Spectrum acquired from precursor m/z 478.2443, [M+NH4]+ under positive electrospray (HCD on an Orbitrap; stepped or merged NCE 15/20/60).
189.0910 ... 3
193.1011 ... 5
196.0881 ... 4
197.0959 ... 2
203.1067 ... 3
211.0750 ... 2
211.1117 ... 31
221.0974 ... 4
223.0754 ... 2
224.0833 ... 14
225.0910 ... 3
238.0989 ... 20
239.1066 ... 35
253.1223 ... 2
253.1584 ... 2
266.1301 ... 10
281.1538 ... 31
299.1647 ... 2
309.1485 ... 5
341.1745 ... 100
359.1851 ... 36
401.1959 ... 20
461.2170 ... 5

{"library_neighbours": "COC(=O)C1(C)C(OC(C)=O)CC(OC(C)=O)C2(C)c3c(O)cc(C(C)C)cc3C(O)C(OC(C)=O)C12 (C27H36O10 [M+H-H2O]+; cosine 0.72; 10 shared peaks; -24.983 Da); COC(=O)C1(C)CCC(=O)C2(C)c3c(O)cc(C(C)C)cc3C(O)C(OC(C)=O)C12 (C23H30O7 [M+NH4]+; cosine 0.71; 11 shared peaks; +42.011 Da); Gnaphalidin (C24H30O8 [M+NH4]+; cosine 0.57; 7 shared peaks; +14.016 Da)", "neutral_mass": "460.2097", "candidate_formulas": "C14H28F4N10OS (+0.1 ppm), C25H32O8 (+1.6 ppm), C20H33ClN4O6 (+3.5 ppm), C23H38Cl2N2OS (+5.0 ppm); 94 CHNOPSFCl formulas within 5 ppm", "formula": "C25H32O8", "smiles": "O(C(C)=O)C1C(=O)c2cc(C(C)C)cc(O)c2C2(C)C(OC(C)=O)CCC(C)(C(=O)OC)C12"}
